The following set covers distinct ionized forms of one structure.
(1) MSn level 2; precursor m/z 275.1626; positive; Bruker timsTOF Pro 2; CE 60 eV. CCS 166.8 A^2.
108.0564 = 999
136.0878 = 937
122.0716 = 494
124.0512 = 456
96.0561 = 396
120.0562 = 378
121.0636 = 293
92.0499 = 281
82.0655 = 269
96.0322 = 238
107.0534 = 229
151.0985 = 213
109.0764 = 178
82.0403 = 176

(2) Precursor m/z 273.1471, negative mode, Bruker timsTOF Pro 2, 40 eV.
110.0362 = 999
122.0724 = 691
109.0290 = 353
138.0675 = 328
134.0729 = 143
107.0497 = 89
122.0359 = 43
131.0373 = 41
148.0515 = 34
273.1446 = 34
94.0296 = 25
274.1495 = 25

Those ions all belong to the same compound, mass 274.1553 from 275.1626 as [M+H]+, 274.1544 from 273.1471 as [M-H]-.
1. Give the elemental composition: C13H18N6O
2. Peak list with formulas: from the [M-H]- precursor, 138.0675 C6H8N3O-, 134.0729 C7H8N3-, 122.0724 C6H8N3-, 122.0359 C5H4N3O-, 110.0362 C4H4N3O-
3. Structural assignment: CCOc1cc(N2CCC(c3nnc[nH]3)CC2)ncn1
4. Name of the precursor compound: 4-ethoxy-6-[4-(4H-1,2,4-triazol-3-yl)piperidin-1-yl]pyrimidine
